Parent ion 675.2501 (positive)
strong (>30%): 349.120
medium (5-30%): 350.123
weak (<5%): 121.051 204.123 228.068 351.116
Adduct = [2M+Na]+
Formula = C15H22N2O4S
Groups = amide, sulfonamide, piperidine, pyrrolidine, furan
Smiles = Cc1ccc(S(=O)(=O)N2CCCCC2C(=O)N2CCCC2)o1
Instrument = Bruker timsTOF Pro 2
Collision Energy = 60 eV
Ccs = 253.4
